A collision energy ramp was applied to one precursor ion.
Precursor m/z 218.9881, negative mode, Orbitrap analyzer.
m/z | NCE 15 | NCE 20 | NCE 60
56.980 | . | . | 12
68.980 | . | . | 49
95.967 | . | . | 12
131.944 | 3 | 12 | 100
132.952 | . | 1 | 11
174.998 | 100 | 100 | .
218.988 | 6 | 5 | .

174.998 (C7H8ClOS-) rules the low-energy spectrum, and 131.944 (C4HClOS-) rules the high-energy one.
adduct	[M-H]-
fragments	174.998 C7H8ClOS-, 132.952 C4H2ClOS-, 131.944 C4HClOS-, 95.967 C4OS-
formula	C8H9ClO3S
smiles	Clc1sc(C(=O)O)cc1OC(C)C
